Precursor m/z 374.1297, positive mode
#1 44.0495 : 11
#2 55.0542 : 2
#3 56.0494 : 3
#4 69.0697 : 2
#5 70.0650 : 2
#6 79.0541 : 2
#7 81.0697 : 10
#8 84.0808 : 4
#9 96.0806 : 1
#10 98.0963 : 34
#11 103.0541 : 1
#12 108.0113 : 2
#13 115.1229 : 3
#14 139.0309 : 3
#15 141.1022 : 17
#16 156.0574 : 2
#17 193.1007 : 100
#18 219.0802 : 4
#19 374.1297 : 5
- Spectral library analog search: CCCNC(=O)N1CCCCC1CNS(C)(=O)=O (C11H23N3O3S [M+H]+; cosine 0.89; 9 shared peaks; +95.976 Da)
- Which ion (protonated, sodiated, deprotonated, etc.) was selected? [M+H]+
- Possible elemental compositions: C16H24ClN3O3S (-0.7 ppm), C13H19N5O8 (-2.5 ppm), C9H21ClFN9O2S (+3.4 ppm); 50 CHNOPSFCl formulas within 5 ppm
- Based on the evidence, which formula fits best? C16H24ClN3O3S
- Diagnostic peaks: 84.0808 = tetrahydropyridinium (piperidine type)
- SMILES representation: CS(=O)(=O)NCC1CCCCN1C(=O)NCCc1ccc(Cl)cc1
- Instrument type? Orbitrap ID-X
- CE: merged NCE 15/20/60
